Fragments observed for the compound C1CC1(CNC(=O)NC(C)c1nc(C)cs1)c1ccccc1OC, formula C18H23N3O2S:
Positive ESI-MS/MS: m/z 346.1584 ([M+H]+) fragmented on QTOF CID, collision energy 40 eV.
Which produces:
73.010 = 3%
91.054 = 2%
105.070 = 6%
126.037 = 100%
133.065 = 4%
146.073 = 2%
161.096 = 9%
